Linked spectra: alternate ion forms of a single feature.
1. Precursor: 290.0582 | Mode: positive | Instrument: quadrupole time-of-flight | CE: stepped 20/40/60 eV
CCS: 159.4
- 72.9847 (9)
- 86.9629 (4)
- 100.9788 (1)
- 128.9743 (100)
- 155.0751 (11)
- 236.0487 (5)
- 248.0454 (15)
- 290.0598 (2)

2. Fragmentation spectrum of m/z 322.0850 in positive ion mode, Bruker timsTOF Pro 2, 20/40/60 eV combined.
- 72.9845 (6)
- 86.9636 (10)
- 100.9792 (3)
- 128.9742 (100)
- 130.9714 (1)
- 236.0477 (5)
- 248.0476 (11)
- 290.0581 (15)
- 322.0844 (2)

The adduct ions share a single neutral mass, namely 321.0771 from 290.0582 as [M+H-CH3OH]+; 321.0777 from 322.0850 as [M+H]+.
1. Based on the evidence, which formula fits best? C16H16ClNO4
2. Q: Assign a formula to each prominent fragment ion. from the [M+H-CH3OH]+ precursor, 236.0487 C12H11ClNO2+; 155.0751 C11H9N+; 128.9743 C5H2ClO2+; 72.9847 C3H2Cl+
3. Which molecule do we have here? methyl 3-[1-(2-chlorofuran-3-yl)-N-(2-methylphenyl)formamido]propanoate
4. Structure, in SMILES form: COC(=O)CCN(C(=O)c1ccoc1Cl)c1ccccc1C
